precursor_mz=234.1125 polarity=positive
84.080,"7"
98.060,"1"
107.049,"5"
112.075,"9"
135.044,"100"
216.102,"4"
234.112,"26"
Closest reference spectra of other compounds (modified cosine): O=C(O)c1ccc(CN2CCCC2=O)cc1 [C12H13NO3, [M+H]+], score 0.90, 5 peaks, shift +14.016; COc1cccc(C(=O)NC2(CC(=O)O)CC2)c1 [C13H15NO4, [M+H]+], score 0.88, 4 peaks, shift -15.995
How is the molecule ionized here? [M+H]+
What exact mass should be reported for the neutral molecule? 233.1052
Q: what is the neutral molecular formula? C13H15NO3
Fragment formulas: 216.102 C13H14NO2+; 135.044 C8H7O2+; 112.075 C6H10NO+; 107.049 C7H7O+; 84.080 C5H10N+
Assigned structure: O=C(O)c1ccc(CN2CCCCC2=O)cc1
MS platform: Orbitrap ID-X
Energy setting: NCE 30
